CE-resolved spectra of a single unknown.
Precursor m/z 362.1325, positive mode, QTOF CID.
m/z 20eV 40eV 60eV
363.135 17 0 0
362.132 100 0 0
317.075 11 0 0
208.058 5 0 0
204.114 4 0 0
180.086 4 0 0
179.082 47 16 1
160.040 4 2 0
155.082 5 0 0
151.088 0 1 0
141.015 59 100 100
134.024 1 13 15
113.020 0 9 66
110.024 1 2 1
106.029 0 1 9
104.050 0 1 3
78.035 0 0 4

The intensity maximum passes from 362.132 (C18H18F2N3O3+) at low energy to 141.015 (C7H3F2O+) at high energy.
{"adduct": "[M+H]+", "formula": "C18H17F2N3O3", "smiles": "CN(C)C(=O)c1ncoc1C1C2CC1N(C(=O)c1cc(F)ccc1F)C2"}
